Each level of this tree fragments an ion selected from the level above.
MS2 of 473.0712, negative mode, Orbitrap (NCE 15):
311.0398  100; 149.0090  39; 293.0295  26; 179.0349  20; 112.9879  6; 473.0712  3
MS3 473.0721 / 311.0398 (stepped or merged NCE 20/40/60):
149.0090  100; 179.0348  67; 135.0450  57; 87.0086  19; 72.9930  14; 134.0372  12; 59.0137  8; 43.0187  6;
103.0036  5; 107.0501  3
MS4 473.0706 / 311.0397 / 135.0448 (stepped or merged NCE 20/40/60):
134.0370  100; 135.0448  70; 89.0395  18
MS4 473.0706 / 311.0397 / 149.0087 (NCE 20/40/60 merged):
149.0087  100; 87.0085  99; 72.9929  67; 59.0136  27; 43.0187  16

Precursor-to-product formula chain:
C22H17O12-, minus C9H6O3 gives C13H11O9-, minus C5H4O7 gives C8H7O2-
C22H17O12-, minus C9H6O3 gives C13H11O9-, minus C9H6O3 gives C4H5O6-
1. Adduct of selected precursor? [M-H]-
2. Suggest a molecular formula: C22H18O12
3. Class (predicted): Carboxylic acids and derivatives / Tetracarboxylic acids and derivatives
4. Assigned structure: O=C(C=Cc1ccc(O)c(O)c1)OC(C(=O)O)C(OC(=O)C=Cc1ccc(O)c(O)c1)C(=O)O
5. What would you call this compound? Chicoric acid
